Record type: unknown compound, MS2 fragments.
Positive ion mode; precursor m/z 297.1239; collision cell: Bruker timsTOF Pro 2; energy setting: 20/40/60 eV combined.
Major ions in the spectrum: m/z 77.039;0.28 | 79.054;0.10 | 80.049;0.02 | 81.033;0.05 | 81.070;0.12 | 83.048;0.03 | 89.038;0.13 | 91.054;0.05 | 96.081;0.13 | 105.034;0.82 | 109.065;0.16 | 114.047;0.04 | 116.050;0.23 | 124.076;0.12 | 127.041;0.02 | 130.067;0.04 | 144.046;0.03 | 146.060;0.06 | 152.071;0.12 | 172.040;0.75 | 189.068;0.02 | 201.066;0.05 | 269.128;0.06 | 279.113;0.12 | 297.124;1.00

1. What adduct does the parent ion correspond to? [M+H-H2O]+
2. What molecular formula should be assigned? C17H18N2O4
3. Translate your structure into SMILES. O=C(O)CC1CCCN(C(=O)c2cc(-c3ccccc3)on2)C1
4. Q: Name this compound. 2-[1-(5-phenyl-1,2-oxazole-3-carbonyl)piperidin-3-yl]acetic acid
